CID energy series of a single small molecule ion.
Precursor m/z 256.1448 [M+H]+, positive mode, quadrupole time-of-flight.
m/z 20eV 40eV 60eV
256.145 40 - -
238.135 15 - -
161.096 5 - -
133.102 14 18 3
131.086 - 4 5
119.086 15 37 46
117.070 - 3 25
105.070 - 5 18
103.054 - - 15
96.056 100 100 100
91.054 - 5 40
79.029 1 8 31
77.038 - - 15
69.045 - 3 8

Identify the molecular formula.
C15H17N3O
Best-matching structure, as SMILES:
Cc1cc(C)cc(CCC(=O)Nc2cnccn2)c1
